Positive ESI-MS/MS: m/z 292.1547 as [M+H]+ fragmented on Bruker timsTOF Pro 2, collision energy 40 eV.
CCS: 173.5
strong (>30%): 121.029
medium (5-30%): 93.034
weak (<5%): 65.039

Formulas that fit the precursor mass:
C16H21NO4 (+1.3 ppm), C14H23F2NOS (+2.0 ppm), C17H22FNS (+5.9 ppm), C7H20F3N7S (+7.3 ppm); 17 CHNOPSFCl formulas within 10 ppm
Formula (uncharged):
C16H21NO4
Annotated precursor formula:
C16H22NO4+
Determine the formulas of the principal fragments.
121.029 C7H5O2+; 93.034 C6H5O+
SMILES:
CC1CCCCC1NC(=O)COC(=O)c1ccc(O)cc1
